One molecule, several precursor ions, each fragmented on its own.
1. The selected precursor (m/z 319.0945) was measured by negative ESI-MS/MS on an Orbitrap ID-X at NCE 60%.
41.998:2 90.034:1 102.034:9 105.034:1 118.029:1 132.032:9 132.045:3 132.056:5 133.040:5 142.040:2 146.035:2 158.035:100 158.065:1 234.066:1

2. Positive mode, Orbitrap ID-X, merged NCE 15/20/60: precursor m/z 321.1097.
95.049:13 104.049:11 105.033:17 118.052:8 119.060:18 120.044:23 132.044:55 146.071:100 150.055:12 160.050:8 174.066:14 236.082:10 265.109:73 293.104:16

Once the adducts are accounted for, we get 320.1018 from 319.0945 as [M-H]-; 320.1024 from 321.1097 as [M+H]+.
- What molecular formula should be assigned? C16H12N6O2
- Fragment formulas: from the [M+H]+ precursor, 174.066 C9H8N3O+, 160.050 C8H6N3O+, 146.071 C8H8N3+, 119.060 C7H7N2+, 118.052 C7H6N2+
- Compound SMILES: O=C(Cn1nnc2ccccc2c1=O)Nc1nc2ccccc2[nH]1
